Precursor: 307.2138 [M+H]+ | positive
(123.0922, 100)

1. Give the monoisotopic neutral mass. 306.2056
2. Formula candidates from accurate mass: C9H26N10S (+0.9 ppm), C16H26N4O2 (+3.1 ppm), C16H34OS2 (+4.6 ppm); 11 CHNOPSFCl formulas within 10 ppm
3. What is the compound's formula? C16H26N4O2
4. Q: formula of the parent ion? C16H27N4O2+
5. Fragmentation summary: 123.0922 C7H11N2+
6. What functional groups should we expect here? amide, tertiary amine, piperazine, pyrazole
7. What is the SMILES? CCc1nn(C)cc1CN1CCN(C(=O)C2CCCO2)CC1
8. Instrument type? Bruker timsTOF Pro 2
9. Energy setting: 20 eV
10. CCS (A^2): 178.3
